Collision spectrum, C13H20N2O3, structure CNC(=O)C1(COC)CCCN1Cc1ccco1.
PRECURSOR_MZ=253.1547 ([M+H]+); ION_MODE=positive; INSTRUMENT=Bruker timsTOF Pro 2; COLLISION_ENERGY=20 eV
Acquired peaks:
80.051: 5; 81.033: 100; 114.094: 13; 171.112: 8; 185.129: 13; 194.119: 41; 222.139: 6; 253.154: 38
Collision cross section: 154.2
